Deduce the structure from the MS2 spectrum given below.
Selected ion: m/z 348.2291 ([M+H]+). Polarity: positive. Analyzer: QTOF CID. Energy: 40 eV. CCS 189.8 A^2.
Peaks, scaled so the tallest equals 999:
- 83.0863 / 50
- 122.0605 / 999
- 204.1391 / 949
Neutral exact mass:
347.2209
Precursor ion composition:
C19H30N3O3+
Annotate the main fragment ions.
204.1391 C13H18NO+, 122.0605 C7H8NO+, 83.0863 C6H11+
Deduce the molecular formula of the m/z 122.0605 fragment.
C7H8NO+
Loss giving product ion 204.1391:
C6H12N2O2
Formula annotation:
C19H29N3O3
Number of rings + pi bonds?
7
Which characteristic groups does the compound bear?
amide, methoxy, pyrrolidine
Any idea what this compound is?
(2S,4S)-1-(1-cyclohexyl-2,5-dimethyl-1H-pyrrole-3-carbonyl)-4-methoxypyrrolidine-2-carboxamide
What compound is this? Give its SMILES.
COC1CC(C(N)=O)N(C(=O)c2cc(C)n(C3CCCCC3)c2C)C1
